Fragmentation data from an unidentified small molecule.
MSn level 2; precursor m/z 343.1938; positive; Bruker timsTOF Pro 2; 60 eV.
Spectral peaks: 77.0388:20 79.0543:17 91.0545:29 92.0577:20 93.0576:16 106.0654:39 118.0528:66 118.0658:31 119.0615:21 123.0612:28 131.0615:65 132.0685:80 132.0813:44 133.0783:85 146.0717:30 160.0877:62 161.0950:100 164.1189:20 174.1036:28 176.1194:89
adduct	[M+H]+
precursor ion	C19H24FN4O+
fragments	132.0813 C9H10N+, 132.0685 C8H8N2+, 118.0528 C7H6N2+
diagnostic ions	91.0545 = benzyl/tropylium, 77.0388 = phenyl
formula	C19H23FN4O
smiles	c1(C2CCCN2C(=O)Cc2cc(C)ccc2F)ccc(N(C)C)nn1
name	1-{2-[6-(dimethylamino)pyridazin-3-yl]pyrrolidin-1-yl}-2-(2-fluoro-5-methylphenyl)ethan-1-one
